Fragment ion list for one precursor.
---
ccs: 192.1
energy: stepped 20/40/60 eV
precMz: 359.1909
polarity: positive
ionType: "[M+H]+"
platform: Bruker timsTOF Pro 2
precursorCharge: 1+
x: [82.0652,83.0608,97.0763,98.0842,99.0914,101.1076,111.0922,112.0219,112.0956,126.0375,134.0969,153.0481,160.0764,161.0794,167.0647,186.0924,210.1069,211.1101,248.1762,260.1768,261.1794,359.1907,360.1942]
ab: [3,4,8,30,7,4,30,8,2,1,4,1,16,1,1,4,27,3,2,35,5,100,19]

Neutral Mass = 358.1827
Precursor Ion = C19H27N4OS+
Fragments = 260.1768 C15H22N3O+, 210.1069 C10H16N3S+, 160.0764 C10H10NO+, 112.0219 C5H6NS+, 111.0922 C6H11N2+, 98.0842 C5H10N2+, 97.0763 C5H9N2+, 83.0608 C4H7N2+
Formula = C19H26N4OS
Rdbe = 9
Groups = amide; tertiary amine; benzene ring; piperazine; thiazole
Smiles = Cc1cnc(CN2CCN(CC(=O)Nc3cccc(C)c3C)CC2)s1
